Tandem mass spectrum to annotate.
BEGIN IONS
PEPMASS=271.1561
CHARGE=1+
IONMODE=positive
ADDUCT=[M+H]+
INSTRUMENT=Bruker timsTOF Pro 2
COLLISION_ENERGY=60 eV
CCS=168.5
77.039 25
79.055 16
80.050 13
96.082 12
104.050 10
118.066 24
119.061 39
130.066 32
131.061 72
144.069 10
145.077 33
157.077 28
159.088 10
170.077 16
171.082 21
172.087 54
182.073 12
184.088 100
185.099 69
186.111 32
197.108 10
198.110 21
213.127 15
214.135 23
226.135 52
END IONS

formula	C15H18N4O
smiles	NCC(=O)Nc1ccc(-c2ncc3n2CCCC3)cc1
